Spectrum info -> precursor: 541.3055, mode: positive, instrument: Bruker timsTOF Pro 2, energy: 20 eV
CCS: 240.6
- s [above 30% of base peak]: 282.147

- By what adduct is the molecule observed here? [2M+Na]+
- Based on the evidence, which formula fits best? C16H21NO2
